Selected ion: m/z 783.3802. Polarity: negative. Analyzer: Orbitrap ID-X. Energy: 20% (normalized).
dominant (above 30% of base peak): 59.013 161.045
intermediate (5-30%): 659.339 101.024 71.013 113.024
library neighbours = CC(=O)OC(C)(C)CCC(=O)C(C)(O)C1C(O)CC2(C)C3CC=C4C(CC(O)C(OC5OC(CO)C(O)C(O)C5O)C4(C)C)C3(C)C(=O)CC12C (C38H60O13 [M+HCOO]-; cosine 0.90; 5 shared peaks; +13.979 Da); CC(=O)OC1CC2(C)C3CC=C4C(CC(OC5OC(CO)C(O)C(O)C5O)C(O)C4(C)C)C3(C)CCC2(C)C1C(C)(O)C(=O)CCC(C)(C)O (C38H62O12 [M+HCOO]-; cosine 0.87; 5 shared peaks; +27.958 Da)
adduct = [M+HCOO]-
neutral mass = 738.3827
formula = C38H58O14
precursor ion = C39H59O16-
fragments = 659.339 C36H51O11-; 161.045 C6H9O5-; 101.024 C4H5O3-; 71.013 C3H3O2-; 59.013 C2H3O2-
diagnostic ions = 113.024 = hexuronic-acid or hexose ring fragment; 59.013 = acetate or sugar cross-ring ion
groups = ester; lactone; alcohol; methoxy; glycoside; steroid-type tetracycle
smiles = COC1CC(OC2CCC3(C)C(CCC4C3CCC3(C)C(C5=CC(=O)OC5)C(OC(C)=O)CC43O)C2)OC(C)C1OC1OC(CO)C(O)C(O)C1O
name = Urechitoxin
main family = Apocynaceae
